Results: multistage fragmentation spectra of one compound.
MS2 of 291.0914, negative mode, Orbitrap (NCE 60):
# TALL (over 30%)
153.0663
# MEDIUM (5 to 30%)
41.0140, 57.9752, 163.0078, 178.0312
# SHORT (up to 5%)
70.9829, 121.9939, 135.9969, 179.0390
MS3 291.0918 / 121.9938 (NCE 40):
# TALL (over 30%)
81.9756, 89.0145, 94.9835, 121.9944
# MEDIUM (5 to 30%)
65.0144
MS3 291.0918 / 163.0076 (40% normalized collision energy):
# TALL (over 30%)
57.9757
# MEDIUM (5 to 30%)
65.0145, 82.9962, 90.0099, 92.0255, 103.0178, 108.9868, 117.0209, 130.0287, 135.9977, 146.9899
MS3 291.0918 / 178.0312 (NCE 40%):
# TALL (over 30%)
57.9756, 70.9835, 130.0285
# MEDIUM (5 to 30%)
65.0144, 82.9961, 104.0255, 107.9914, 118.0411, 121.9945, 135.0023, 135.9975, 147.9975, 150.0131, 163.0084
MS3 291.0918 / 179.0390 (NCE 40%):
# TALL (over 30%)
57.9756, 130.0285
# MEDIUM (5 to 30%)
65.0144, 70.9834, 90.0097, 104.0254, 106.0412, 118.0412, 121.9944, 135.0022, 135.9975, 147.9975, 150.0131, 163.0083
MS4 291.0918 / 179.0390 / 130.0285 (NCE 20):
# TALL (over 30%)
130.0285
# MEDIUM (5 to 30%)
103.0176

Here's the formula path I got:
C13H15N4O2S-, minus C8H13N2O2 gives C5H2N2S-
C13H15N4O2S-, minus C7H12O2 gives C6H3N4S-
C13H15N4O2S-, minus C6H8O2 gives C7H7N4S-
Adduct: [M-H]-
Formula: C13H16N4O2S
Smiles: Cn1cc(-c2csc(NC(=O)C3CCOCC3)n2)cn1
